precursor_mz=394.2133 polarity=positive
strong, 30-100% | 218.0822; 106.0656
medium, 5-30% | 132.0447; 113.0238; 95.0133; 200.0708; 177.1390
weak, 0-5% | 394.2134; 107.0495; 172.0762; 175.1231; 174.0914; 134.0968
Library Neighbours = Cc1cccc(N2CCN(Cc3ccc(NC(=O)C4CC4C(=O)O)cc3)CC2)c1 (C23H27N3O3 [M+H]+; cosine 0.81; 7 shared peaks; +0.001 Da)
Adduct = [M+H]+
Neutral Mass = 393.2052
Candidate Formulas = C10H26F3N9O4 (+0.1 ppm), C15H29ClFN7O2 (+1.3 ppm), C23H27N3O3 (+2.0 ppm), C13H28ClF4N7 (+7.5 ppm), C20H29ClFN5 (-9.0 ppm); 61 CHNOPSFCl formulas within 10 ppm
Formula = C23H27N3O3
Smiles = Cc1cccc(N2CCN(Cc3ccc(NC(=O)C4(C(=O)O)CC4)cc3)CC2)c1
Name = 1-[(4-{[4-(3-methylphenyl)piperazin-1-yl]methyl}phenyl)carbamoyl]cyclopropane-1-carboxylic acid
Instrument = Bruker timsTOF Pro 2
Collision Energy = stepped 20/40/60 eV
Ccs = 212.4
